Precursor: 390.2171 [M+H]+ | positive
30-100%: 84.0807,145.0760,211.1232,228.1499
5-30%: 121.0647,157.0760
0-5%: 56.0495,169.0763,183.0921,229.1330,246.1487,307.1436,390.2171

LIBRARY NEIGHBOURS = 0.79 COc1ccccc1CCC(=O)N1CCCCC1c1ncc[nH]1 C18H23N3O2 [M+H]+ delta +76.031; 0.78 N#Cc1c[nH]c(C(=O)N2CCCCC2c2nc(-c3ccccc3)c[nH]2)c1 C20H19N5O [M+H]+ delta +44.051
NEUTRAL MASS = 389.2103
FORMULA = C24H27N3O2
SMILES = COc1ccc(CCC(=O)N(c2nccc3ccccc23)C2CCCNC2)cc1
NAME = R-IMPP
INSTRUMENT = Orbitrap ID-X
COLLISION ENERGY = NCE 45%
